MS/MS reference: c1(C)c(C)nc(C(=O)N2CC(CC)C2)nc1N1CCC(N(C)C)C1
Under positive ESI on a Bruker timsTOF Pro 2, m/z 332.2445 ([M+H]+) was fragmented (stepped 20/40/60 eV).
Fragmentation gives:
332.246 [100] / 304.214 [4] / 287.188 [19] / 261.172 [6] /
259.156 [10] / 247.156 [7] / 204.137 [4] / 203.093 [4] /
189.115 [3] / 174.103 [8] / 146.073 [4] / 134.073 [5]
